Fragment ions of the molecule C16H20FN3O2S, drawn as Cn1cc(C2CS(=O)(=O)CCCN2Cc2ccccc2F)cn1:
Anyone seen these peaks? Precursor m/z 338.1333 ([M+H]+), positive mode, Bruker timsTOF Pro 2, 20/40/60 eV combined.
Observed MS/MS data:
#m/z;RA
83.030;8
107.061;10
109.045;100
164.087;4
171.023;5
213.070;11
217.114;3
338.134;58
Collision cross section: 173.6
